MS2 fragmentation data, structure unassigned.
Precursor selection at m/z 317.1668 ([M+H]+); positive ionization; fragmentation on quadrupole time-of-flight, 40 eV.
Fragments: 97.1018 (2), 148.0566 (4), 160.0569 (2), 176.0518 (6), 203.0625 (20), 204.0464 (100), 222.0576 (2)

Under [M+H]+, neutral M equals 317.1668 - 1.0073 = 316.1595 Da.
Mass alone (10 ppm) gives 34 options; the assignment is C18H21FN2O2, error +2.6 ppm, RDBE 9.
Key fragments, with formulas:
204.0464 C11H7FNO2+, loss of C7H15N
203.0625 C11H8FN2O+, loss of C7H14O
176.0518 C10H7FNO+, loss of C8H15NO
148.0566 C9H7FN+, loss of C9H15NO2
Hence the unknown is Cc1cc(F)cc2c(=O)c(C(=O)NC3CCCC3(C)C)c[nH]c12, corresponding to C18H21FN2O2.
